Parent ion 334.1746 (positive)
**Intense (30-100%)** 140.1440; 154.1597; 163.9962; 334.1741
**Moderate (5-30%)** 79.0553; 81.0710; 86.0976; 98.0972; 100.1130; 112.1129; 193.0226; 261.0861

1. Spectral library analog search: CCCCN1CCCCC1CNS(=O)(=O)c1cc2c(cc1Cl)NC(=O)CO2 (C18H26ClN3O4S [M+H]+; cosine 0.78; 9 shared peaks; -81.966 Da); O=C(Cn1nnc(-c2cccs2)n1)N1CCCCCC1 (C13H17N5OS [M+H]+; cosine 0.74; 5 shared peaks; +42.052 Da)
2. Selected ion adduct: [M+H]+
3. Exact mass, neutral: 333.1664
4. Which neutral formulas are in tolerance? C15H22F3N3O2 (+2.7 ppm), C18H21F2N3O (+6.2 ppm), C15H28NO5P (-9.6 ppm); 33 CHNOPSFCl formulas within 10 ppm
5. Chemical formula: C15H22F3N3O2
6. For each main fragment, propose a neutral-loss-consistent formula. 163.9962 C5HF3NO2+, 154.1597 C10H20N+, 140.1440 C9H18N+
7. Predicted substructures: amide; tertiary amine; piperidine; trifluoromethyl
8. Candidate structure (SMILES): C1CCCN(CCCC)C1CNC(=O)c1ncoc1C(F)(F)F
9. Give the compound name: N-[(1-butylpiperidin-2-yl)methyl]-5-(trifluoromethyl)-1,3-oxazole-4-carboxamide
10. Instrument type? Bruker timsTOF Pro 2
11. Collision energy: 40 eV
12. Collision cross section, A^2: 172.8
